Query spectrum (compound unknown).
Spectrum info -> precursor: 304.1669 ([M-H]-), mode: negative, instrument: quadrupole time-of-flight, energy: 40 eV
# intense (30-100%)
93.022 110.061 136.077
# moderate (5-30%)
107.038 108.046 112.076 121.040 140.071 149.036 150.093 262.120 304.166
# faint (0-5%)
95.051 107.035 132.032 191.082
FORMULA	C16H23N3O3
SMILES	CCCOc1cc(CNC(=O)C2CC(C)CC(=O)N2)ccn1
